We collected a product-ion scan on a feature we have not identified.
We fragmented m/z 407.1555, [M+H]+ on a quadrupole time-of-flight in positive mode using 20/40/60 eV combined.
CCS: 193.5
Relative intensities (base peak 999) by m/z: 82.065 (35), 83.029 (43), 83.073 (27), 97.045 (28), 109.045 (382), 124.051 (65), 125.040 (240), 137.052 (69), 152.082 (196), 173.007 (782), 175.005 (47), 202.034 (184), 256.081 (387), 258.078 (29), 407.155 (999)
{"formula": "C19H23FN4O3S", "smiles": "Cc1ccc(S(=O)(=O)N2CCCC(n3ncc(N4CCC4)cc3=O)C2)c(F)c1", "name": "5-(azetidin-1-yl)-2-[1-(2-fluoro-4-methylbenzenesulfonyl)piperidin-3-yl]-2,3-dihydropyridazin-3-one"}
